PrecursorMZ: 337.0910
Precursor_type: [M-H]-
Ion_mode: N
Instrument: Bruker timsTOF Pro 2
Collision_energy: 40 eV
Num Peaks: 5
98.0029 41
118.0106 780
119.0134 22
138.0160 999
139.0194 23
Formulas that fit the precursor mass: C18H12F2N4O (+1.1 ppm), C13H12F6N4 (+4.9 ppm), C14H20F2O5S (-5.0 ppm), C20H15FO4 (+8.4 ppm); 88 CHNOPSFCl formulas within 10 ppm
Formula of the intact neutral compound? C18H12F2N4O
Interpreted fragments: 138.0160 C7H2F2N-; 98.0029 C7N-
Deduced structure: Cc1ccccc1-n1nccc1NC(=O)c1c(F)cc(C#N)cc1F
